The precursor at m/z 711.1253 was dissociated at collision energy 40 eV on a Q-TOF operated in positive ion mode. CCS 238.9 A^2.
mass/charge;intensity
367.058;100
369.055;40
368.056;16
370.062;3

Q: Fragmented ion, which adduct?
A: [2M+Na]+
Q: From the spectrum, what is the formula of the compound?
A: C16H13ClN4O3
Q: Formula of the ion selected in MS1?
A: C32H26Cl2N8NaO6+
